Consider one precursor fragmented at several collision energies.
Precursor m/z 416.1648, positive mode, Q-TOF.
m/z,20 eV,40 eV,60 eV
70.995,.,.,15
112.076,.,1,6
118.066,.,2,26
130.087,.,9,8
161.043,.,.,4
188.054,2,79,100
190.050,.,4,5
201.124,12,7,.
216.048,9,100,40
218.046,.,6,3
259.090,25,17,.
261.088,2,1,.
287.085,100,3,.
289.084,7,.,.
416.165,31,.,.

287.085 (C15H15N2O2S+) rules the low-energy spectrum, and 188.054 (C11H10NS+) rules the high-energy one.
adduct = [M+H]+
fragments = 287.085 C15H15N2O2S+; 259.090 C14H15N2OS+; 216.048 C12H10NOS+; 201.124 C9H17N2O3+; 188.054 C11H10NS+
formula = C21H25N3O4S
smiles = Cc1ccc(-c2nc(CC(=O)N(C)CC(=O)N3CCC(C(=O)O)CC3)cs2)cc1
